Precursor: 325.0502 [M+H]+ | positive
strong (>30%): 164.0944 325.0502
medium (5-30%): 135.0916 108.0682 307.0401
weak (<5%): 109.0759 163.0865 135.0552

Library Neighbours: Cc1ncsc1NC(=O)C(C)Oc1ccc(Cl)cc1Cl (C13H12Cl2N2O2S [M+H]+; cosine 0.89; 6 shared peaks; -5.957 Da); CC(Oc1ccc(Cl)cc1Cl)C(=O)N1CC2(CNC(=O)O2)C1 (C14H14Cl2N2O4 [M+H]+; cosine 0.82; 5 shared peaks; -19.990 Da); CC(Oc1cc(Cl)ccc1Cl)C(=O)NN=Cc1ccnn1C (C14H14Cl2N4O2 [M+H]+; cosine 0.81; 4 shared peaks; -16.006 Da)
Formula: C15H14Cl2N2O2
Precursor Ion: C15H15Cl2N2O2+
Smiles: Cc1ccnc(NC(=O)C(C)Oc2ccc(Cl)cc2Cl)c1
Instrument: Orbitrap ID-X
Collision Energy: NCE 20
